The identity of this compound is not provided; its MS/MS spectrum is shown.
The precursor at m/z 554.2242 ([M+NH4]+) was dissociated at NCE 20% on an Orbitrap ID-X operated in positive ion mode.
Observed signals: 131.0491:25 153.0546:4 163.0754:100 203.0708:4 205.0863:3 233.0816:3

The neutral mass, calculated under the [M+NH4]+ assumption, is 554.2242 - 18.0338 = 536.1904 Da.
Candidates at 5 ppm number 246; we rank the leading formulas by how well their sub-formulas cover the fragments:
C27H36O7S2 +0.2 ppm, 100%
C27H28N4O8 -0.6 ppm, 100%
C26H32O12 +1.9 ppm, 100%
Result: C26H32O12 (+1.9 ppm, RDBE 11). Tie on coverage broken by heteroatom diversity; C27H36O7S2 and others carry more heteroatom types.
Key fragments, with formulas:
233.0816 C13H13O4+, loss of C13H23NO8
203.0708 C12H11O3+, loss of C14H25NO9
163.0754 C10H11O2+, loss of C16H25NO10
153.0546 C8H9O3+, loss of C18H27NO9
131.0491 C9H7O+, loss of C17H29NO11
Fragment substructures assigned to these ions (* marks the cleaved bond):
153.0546 *OC(*)c1ccc(O)c(OC)c1
Here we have 8-Hydroxypinoresinol 4'-glucoside, C26H32O12, whose SMILES is COc1cc(C2OCC3C(c4ccc(OC5OC(CO)C(O)C(O)C5O)c(OC)c4)OCC23O)ccc1O.
Chemical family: Lignan glycosides
Reported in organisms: Valeriana prionophylla, Eucommia ulmoides
